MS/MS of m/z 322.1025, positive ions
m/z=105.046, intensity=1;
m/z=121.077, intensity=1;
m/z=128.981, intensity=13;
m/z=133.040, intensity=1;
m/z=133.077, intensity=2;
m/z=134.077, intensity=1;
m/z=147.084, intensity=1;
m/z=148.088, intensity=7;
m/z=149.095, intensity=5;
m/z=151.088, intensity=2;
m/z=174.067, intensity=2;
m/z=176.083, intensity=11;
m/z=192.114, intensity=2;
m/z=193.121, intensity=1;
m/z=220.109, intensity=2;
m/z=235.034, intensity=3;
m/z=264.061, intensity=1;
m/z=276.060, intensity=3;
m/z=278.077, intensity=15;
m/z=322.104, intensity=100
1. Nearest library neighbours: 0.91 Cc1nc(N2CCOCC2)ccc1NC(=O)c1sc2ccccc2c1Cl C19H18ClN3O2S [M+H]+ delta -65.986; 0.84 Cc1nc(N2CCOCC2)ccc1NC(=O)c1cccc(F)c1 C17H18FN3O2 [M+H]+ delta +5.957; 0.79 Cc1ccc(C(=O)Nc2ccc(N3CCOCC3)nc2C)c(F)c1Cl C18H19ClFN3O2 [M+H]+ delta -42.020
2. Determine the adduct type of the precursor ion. [M+H]+
3. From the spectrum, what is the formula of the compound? C15H16FN3O2S
4. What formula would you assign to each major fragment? 278.077 C13H13FN3OS+; 276.060 C13H11FN3OS+; 235.034 C11H8FN2OS+; 128.981 C5H2FOS+
5. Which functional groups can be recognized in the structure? amide, pyridine, morpholine, thiophene, aryl fluoride
6. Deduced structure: Cc1nc(N2CCOCC2)ccc1NC(=O)c1sccc1F
7. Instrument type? Bruker timsTOF Pro 2
8. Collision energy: stepped 20/40/60 eV
9. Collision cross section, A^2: 176.8
